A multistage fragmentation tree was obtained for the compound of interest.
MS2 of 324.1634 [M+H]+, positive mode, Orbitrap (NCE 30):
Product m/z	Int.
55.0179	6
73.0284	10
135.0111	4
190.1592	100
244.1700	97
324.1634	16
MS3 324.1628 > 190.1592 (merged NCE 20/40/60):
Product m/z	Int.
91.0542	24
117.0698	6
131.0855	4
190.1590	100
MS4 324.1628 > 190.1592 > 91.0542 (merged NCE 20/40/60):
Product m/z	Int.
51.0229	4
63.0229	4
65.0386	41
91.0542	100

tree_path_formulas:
C17H26NO3S+ -(C4H6O3S)-> C13H20N+ -(C6H13N)-> C7H7+
Suggest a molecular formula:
C17H25NO3S
Structure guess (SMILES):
CS(=O)(=O)CCC(=O)N1CCC(CCc2ccccc2)CC1
